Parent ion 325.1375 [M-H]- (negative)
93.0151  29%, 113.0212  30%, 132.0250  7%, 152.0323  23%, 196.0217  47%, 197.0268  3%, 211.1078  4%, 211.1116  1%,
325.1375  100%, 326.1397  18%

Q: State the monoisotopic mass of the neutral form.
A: 326.1442
Q: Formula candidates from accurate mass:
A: C16H20F2N2O3 (+1.8 ppm), C10H21F2N6O2P (+4.9 ppm), C11H20F6N2O2 (+5.8 ppm), C16H20F6 (-6.6 ppm), C15H22N2O6 (-9.2 ppm); 42 CHNOPSFCl formulas within 10 ppm
Q: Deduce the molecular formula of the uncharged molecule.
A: C16H20F2N2O3
Q: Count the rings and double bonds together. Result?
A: 7
Q: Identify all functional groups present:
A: amide; methoxy; benzene ring; piperidine; aryl fluoride
Q: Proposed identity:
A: 3,5-difluoro-N-{2-[3-(methoxymethyl)piperidin-1-yl]-2-oxoethyl}benzamide
Q: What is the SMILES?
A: COCC1CCCN(C(=O)CNC(=O)c2cc(F)cc(F)c2)C1
Q: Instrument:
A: Bruker timsTOF Pro 2
Q: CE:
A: 20/40/60 eV combined
Q: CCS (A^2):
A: 172.2
